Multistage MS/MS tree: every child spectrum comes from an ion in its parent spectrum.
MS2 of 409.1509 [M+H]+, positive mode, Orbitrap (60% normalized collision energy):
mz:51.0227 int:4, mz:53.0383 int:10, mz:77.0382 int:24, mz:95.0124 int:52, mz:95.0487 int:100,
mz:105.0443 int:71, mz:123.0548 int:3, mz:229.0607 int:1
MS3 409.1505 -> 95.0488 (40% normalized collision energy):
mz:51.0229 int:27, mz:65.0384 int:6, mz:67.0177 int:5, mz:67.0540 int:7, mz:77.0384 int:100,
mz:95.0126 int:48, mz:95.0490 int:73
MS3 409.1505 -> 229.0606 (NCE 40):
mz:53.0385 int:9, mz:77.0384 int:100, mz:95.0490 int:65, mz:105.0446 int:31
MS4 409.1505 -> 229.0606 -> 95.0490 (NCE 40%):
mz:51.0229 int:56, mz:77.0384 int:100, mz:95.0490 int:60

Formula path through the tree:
C21H21N4O5+ -(C9H12N2O2)-> C12H9N2O3+
Q: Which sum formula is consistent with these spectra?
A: C21H20N4O5
Q: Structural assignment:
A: c1ccc(-n2nc(C(=O)N3CCN(C(=O)c4ccco4)CC3)c(OC)cc2=O)cc1
